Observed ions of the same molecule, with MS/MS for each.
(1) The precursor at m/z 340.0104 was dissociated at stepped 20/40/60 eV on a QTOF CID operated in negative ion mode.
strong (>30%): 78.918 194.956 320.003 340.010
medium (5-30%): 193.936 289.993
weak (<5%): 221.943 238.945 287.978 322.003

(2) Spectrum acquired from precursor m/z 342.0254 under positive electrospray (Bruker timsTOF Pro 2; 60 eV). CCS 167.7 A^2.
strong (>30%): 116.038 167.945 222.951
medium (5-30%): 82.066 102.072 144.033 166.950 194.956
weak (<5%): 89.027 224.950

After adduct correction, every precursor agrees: 341.0177 from 340.0104 as [M-H]-; 341.0181 from 342.0254 as [M+H]+.
Determine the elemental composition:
C13H13BrFN3O2
Dominant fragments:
from the [M-H]- precursor, 320.003 C13H11BrN3O2-; 289.993 C12H9BrN3O-; 194.956 C7H4BrN2-; 78.918 Br-
Any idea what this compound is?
[(2S,4S)-1-(5-bromo-1H-indazole-3-carbonyl)-4-fluoropyrrolidin-2-yl]methanol
What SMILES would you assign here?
C1C(F)CC(CO)N1C(=O)c1n[nH]c2ccc(Br)cc12
